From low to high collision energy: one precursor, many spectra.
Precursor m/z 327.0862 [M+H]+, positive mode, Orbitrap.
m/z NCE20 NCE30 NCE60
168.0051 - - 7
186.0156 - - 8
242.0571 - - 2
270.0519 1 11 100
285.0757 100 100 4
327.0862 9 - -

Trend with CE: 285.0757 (C16H13O5+) dominant early, 270.0519 (C15H10O5+) dominant late.
fragments: 285.0757 C16H13O5+, 270.0519 C15H10O5+
formula: C18H14O6
smiles: c1(O)cc(OC(C)=O)c(OC)c2oc(-c3ccccc3)cc(=O)c12
